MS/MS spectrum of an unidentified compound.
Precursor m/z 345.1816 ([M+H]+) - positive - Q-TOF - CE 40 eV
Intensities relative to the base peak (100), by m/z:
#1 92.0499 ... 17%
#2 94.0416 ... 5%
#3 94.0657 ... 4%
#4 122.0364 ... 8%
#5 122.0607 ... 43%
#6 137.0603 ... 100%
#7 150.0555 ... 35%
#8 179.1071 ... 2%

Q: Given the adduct [M+H]+, what is the neutral mass? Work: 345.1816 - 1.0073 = 344.1743 Da.
With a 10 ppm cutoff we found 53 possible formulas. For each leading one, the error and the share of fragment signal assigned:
C12H24N8O2S +0.1 ppm, 100%
C16H25FN2O5 -1.2 ppm, 100%
C19H24N2O4 +2.1 ppm, 100%
C14H25ClN6O2 +4.6 ppm, 100%
Rather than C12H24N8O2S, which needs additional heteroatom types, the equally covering C19H24N2O4 is selected (+2.1 ppm, RDBE 9).
Fragment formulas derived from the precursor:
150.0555 C8H8NO2+, loss of C11H17NO2
137.0603 C8H9O2+, loss of C11H16N2O2
122.0607 C7H8NO+, loss of C12H17NO3
122.0364 C7H6O2+, loss of C12H19N2O2
94.0657 C6H8N+, loss of C13H17NO4
94.0416 C6H6O+, loss of C13H19N2O3
92.0499 C6H6N+, loss of C13H19NO4
Confirmed: CCCOc1ccc(CNC(=O)Cn2cccc(C)c2=O)cc1OC (C19H24N2O4).
